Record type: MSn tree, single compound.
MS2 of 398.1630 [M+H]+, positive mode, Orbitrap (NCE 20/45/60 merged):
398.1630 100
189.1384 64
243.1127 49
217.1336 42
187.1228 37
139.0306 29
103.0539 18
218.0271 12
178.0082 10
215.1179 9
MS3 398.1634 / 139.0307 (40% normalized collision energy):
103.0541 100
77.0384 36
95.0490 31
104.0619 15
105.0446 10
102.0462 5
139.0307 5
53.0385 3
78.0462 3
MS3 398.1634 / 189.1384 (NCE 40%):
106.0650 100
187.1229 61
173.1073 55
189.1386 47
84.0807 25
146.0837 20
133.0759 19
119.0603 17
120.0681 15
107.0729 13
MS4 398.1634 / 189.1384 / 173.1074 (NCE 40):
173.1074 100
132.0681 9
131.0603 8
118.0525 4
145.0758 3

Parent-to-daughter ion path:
C22H25ClN3O2+, minus C14H17N3O2 gives C8H8Cl+
C22H25ClN3O2+, minus C10H8ClNO2 gives C12H17N2+, minus CH4 gives C11H13N2+
FORMULA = C22H24ClN3O2
SMILES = c1cc2c(cc1C(=O)NCCc1ccc(Cl)cc1)N(C)C(=O)C1CCCCN21
NAME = N-[2-(4-CHLOROPHENYL)ETHYL]-5-METHYL-6-OXO-5H,6H,6AH,7H,8H,9H,10H-PYRIDO[1,2-A]QUINOXALINE-3-CARBOXAMIDE
